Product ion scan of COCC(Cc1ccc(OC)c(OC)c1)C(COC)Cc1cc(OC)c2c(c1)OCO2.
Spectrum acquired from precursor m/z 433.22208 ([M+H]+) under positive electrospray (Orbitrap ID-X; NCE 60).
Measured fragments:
- MID-SIZE PEAKS [5-30%]: 177.09137 [C11H13O2+],163.07561 [C10H11O2+],146.07278 [C10H10O+],133.06491 [C9H9O+],131.04929 [C9H7O+],121.06495 [C8H9O+],107.04917 [C7H7O+],103.05426 [C8H7+],91.05422 [C7H7+],79.05418 [C6H7+]
- BIG PEAKS [30-100%]: 165.05490 [C9H9O3+],151.07553 [C9H11O2+]
